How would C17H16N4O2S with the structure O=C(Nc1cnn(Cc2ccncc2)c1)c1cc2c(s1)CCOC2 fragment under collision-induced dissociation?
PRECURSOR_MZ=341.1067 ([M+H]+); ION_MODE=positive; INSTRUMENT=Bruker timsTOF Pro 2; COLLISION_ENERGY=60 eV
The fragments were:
strong (>30%): 93.0577 109.0110 137.0058
medium (5-30%): 80.0499 92.0499 131.0608 158.0714 167.0164
CCS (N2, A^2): 196.5
